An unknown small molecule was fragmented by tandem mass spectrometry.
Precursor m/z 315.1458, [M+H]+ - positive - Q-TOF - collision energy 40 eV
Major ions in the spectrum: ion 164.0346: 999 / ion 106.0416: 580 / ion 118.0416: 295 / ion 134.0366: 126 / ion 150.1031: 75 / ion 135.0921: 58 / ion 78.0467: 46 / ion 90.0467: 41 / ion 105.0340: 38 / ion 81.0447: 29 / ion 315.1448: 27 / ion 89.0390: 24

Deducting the [M+H]+ adduct from the precursor gives 315.1458 - 1.0073 = 314.1385 Da.
Within 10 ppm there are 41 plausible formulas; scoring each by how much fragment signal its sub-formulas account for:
C9H18N10OS -0.2 ppm, 100%
C13H19FN4O4 -1.6 ppm, 100%
C16H18N4O3 +2.0 ppm, 100%
C14H23N2O4P -3.2 ppm, 100%
C11H19ClN8O +4.7 ppm, 100%
Tied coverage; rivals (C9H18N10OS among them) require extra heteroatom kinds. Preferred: C16H18N4O3, +2.0 ppm, RDBE 10.
Peak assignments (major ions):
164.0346 C8H6NO3+, loss of C8H13N3
150.1031 C8H12N3+, loss of C8H7NO3
135.0921 C8H11N2+, loss of C8H8N2O3
134.0366 C6H4N3O+, loss of C10H15NO2
118.0416 C6H4N3+, loss of C10H15NO3
106.0416 C5H4N3+, loss of C11H15NO3
105.0340 C7H5O+, loss of C9H14N4O2; benzoyl
90.0467 C7H6+, loss of C9H13N4O3
Structural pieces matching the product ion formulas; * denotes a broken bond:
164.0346 *C(=O)c1ccc([N+](=O)[O-])c(C)c1
150.1031 *N1CCCC(c2ccn[nH]2)C1
135.0921 *CCCC(C*)c1ccn[nH]1
90.0467 *c1ccc(*)c(C)c1
The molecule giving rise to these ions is Cc1cc(C(=O)N2CCCC(c3ccn[nH]3)C2)ccc1[N+](=O)[O-] (C16H18N4O3).
Stereochemistry: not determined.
